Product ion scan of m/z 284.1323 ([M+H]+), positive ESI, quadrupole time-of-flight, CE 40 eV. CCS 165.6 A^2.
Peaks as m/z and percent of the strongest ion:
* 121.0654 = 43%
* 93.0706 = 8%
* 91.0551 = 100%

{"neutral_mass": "283.1242", "candidate_formulas": "C11H22FNO4S (-1.2 ppm), C14H21NO3S (+2.9 ppm), C11H20ClF2N3O (-4.5 ppm), C15H14FN5 (+6.0 ppm); 19 CHNOPSFCl formulas within 10 ppm", "formula": "C14H21NO3S", "precursor_ion": "C14H22NO3S+", "fragments": "121.0654 C8H9O+; 93.0706 C7H9+; 91.0551 C7H7+", "diagnostic_ions": "91.0551 = benzyl/tropylium", "smiles": "COc1ccccc1CNCC1CCS(=O)(=O)CC1", "name": "4-({[(2-methoxyphenyl)methyl]amino}methyl)-1lambda6-thiane-1,1-dione"}
